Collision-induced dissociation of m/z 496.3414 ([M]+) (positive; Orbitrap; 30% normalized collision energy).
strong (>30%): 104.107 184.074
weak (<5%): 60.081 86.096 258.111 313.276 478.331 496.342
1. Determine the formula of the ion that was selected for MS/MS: C24H51NO7P+
2. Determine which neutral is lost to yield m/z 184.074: C19H36O3
3. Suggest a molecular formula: C24H51NO7P+
4. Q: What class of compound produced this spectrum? Lipids and lipid-like molecules > Glycerophospholipids > Glycerophosphocholines
5. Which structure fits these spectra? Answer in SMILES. CCCCCCCCCCCCCCCC(=O)OCC(O)COP(=O)(O)OCC[N+](C)(C)C
6. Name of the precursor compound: 1-Palmitoyl-sn-glycero-3-phosphocholine
